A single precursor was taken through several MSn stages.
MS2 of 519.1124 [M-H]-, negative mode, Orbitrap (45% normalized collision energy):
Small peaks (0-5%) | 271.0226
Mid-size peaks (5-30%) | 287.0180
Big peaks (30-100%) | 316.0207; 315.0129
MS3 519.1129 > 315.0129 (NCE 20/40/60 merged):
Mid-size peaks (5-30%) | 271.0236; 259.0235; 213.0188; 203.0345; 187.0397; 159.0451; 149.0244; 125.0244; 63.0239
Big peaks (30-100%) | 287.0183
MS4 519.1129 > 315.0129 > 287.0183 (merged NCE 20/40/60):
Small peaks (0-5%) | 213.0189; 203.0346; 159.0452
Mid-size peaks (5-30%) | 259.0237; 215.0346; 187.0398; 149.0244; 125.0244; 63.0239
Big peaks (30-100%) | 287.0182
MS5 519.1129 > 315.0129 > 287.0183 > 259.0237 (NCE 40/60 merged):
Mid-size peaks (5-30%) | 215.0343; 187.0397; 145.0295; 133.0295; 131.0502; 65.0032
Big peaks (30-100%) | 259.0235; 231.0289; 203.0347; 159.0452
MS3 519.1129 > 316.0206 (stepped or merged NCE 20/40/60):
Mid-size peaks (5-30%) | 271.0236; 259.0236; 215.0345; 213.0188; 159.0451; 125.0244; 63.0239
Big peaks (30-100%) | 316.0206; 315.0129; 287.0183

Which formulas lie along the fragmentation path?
C24H23O13- -(C9H16O5)-> C15H7O8- -(CO)-> C14H7O7- -(CO)-> C13H7O6-
C24H23O13- -(C9H15O5)-> C15H8O8-
{"formula": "C24H24O13", "np_class": "Shikimates and Phenylpropanoids > Flavonoids > Flavonols", "smiles": "Oc1cc(O)c2c(=O)c(OC3OC(C)C(OC(C)=O)C(O)C3O)c(-c3cc(O)c(OC)c(O)c3)oc2c1", "reported_from": "Syzygium cumini"}
